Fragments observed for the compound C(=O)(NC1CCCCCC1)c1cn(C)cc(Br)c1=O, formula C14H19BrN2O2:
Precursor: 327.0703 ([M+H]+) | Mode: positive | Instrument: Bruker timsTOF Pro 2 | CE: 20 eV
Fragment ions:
+++ (above 30% of base peak):
213.9505 [C7H5BrNO2+]	230.9768 [C7H8BrN2O2+]	327.0704 [C14H20BrN2O2+]
++ (5-30%):
212.9666 [C7H6BrN2O+]
+ (below 5%):
231.9606
Ion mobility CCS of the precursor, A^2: 172.0
